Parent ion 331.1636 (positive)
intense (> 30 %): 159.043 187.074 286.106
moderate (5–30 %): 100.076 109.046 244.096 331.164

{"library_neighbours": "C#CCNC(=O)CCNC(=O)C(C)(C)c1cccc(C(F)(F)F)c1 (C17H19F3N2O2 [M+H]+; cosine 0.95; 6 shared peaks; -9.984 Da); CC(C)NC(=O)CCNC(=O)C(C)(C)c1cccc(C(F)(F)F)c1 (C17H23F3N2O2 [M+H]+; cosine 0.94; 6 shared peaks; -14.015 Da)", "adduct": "[M+H]+", "candidate_formulas": "C11H19FN8O3 (-0.3 ppm), C12H27ClN2O6 (+1.7 ppm), C11H27N2O7P (+2.2 ppm), C16H21F3N2O2 (+2.5 ppm), C22H19FN2 (+9.4 ppm); 47 CHNOPSFCl formulas within 10 ppm", "formula": "C16H21F3N2O2", "fragments": "286.106 C14H15F3NO2+; 244.096 C12H13F3NO+; 187.074 C10H10F3+; 100.076 C5H10NO+", "groups": "amide, benzene ring, trifluoromethyl", "smiles": "CN(C)C(=O)CCNC(=O)C(C)(C)c1cccc(C(F)(F)F)c1", "instrument": "Bruker timsTOF Pro 2", "collision_energy": "stepped 20/40/60 eV", "ccs": "175.1"}
